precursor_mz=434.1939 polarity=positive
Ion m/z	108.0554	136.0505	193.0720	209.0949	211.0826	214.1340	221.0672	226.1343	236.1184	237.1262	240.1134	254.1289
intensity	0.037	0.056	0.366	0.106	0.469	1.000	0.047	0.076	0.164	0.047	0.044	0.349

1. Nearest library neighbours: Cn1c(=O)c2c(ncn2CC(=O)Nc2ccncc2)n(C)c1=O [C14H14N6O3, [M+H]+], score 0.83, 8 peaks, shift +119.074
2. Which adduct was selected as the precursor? [M+H]+
3. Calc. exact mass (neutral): 433.1862
4. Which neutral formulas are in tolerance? C22H23N7O3 (+0.9 ppm), C19H29F6NOS (-1.8 ppm), C18H28F5NO5 (-4.9 ppm); 69 CHNOPSFCl formulas within 5 ppm
5. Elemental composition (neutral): C22H23N7O3
6. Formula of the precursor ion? C22H24N7O3+
7. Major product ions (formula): 254.1289 C15H16N3O+; 214.1340 C13H16N3+; 193.0720 C8H9N4O2+
8. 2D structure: Cn1c(=O)c2c(ncn2CC(=O)Nc2ccccc2-c2cn3c(n2)CCCC3)n(C)c1=O
9. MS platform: Orbitrap ID-X
10. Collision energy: NCE 60%
